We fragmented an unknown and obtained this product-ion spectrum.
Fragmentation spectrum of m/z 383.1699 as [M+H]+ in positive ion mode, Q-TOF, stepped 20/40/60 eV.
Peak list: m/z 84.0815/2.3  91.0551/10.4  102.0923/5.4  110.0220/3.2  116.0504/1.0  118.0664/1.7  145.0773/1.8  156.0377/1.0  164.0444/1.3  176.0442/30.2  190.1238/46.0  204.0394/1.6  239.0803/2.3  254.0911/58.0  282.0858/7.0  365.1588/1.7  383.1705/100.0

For [M+H]+ the neutral molecule weighs 383.1699 - 1.0073 = 382.1626.
97 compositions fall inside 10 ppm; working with C18H21F3N4O2 (+2.5 ppm; RDBE 9).
Annotated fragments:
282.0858 C13H11F3N3O+, loss of C5H11NO
254.0911 C12H11F3N3+, loss of C6H11NO2
176.0442 C6H5F3N3+, loss of C12H17NO2
102.0923 C5H12NO+, loss of C13H10F3N3O
Portions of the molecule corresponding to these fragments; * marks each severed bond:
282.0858 *C(C(=O)Nc1cnn(CC(F)(F)F)c1)c1ccccc1
102.0923 *N1CCC(O)CC1
With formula C18H21F3N4O2, the structure that explains the spectrum is O=C(Nc1cnn(CC(F)(F)F)c1)C(c1ccccc1)N1CCC(O)CC1.
